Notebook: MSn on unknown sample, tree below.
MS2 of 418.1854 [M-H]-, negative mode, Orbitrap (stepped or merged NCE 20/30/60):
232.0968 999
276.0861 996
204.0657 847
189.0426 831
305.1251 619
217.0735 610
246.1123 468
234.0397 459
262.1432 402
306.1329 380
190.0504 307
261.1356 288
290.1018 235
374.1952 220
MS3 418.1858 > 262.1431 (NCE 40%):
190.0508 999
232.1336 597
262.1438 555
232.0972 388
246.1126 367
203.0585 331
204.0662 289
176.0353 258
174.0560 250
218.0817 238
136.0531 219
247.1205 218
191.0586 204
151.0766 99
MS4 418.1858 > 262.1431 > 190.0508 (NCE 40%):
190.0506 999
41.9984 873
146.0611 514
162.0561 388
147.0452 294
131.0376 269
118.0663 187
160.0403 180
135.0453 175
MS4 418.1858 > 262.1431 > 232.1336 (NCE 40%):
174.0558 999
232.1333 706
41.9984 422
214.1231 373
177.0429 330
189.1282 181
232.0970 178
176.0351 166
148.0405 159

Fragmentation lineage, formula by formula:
C22H28NO7- -(C7H8O4)-> C15H20NO3- -(C5H12)-> C10H8NO3-
C22H28NO7- -(C7H8O4)-> C15H20NO3- -(CH2O)-> C14H18NO2-
{"formula": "C22H29NO7", "class": "Carboxylic acids and derivatives / Amino acids, peptides, and analogues", "smiles": "CCC(C)C(C(=O)O)N1Cc2c(OCC=C(C)C)c(C)c(OC)c(C(=O)O)c2C1=O"}
